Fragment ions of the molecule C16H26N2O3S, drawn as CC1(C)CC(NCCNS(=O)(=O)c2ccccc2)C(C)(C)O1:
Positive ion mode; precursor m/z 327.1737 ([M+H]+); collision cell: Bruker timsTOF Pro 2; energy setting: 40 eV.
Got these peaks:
strong (>30%): 253.101 [C12H17N2O2S+] 184.043 [C8H10NO2S+] 141.001 [C6H5O2S+] 112.100 [C6H12N2+] 77.039 [C6H5+]
medium (5-30%): 271.111 [C12H19N2O3S+] 170.027 [C7H8NO2S+] 142.997 114.092 [C6H12NO+] 111.092 [C6H11N2+] 109.102 [C8H13+] 97.076 96.068 94.066 [C6H8N+] 84.081 [C5H10N+] 82.065 [C5H8N+] 70.065 [C4H8N+]
weak (<5%): 186.041 96.081 [C6H10N+] 88.076 [C4H10NO+]
CCS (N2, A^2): 177.7
